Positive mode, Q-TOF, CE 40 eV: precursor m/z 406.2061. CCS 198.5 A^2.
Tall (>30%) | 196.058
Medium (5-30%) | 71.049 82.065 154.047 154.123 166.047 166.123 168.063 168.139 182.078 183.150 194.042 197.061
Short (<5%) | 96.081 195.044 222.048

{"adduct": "[M+H]+", "formula": "C20H25F2N5O2", "smiles": "Cc1c(C(=O)N2CCC(C3OCCCC3N)CC2)nnn1-c1ccc(F)c(F)c1"}
